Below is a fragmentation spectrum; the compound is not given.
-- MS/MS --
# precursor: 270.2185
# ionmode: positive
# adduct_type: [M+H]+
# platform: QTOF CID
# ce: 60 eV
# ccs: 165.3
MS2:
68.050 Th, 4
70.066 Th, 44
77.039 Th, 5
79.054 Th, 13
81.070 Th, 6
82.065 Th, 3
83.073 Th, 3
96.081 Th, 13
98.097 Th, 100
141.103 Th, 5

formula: C14H27N3O2
smiles: C1C(NC(=O)NCC2(CCOC)CC2)CCCN1C
